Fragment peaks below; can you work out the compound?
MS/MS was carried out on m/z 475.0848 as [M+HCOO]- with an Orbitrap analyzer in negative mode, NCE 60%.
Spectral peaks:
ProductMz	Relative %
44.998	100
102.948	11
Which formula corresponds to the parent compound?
C20H19ClN4O3S
What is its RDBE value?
13
Translate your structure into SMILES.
COC(=O)CC1N=C(c2ccc(Cl)cc2)c2c(sc(CO)c2C)-n2c(C)nnc21
